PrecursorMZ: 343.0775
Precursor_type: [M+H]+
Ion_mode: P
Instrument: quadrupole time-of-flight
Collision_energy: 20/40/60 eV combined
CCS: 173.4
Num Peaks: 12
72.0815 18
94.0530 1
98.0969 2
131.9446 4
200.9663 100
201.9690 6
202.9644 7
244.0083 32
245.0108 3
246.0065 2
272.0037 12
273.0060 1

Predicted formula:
C13H19BrN4O2
Write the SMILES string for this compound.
Cc1c(Br)c(C(=O)NC(C)C(=O)N2CCCC2)nn1C
